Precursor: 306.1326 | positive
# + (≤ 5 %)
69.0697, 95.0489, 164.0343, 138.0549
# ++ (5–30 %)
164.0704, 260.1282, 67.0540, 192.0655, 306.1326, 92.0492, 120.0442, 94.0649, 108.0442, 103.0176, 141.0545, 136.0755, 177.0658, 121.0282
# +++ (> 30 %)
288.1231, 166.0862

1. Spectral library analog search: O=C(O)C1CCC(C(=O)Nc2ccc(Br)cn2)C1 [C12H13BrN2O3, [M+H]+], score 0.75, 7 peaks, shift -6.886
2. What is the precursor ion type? [M+H]+
3. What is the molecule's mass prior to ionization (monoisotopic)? 305.1263
4. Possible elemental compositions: C10H20N5O4P (+0.1 ppm), C9H22ClF2N5S (+0.2 ppm), C16H19NO5 (-3.3 ppm), C7H21F2N7S2 (-4.8 ppm); 14 CHNOPSFCl formulas within 5 ppm
5. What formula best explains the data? C16H19NO5
6. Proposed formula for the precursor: C16H20NO5+
7. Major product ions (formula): 288.1231 C16H18NO4+; 260.1282 C15H18NO3+; 166.0862 C9H12NO2+; 164.0704 C9H10NO2+; 67.0540 C5H7+
8. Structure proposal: CCOC(=O)c1ccc(NC(=O)C2CCC(C(=O)O)C2)cc1
9. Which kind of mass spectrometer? Orbitrap ID-X
10. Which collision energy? NCE 15/20/60 merged
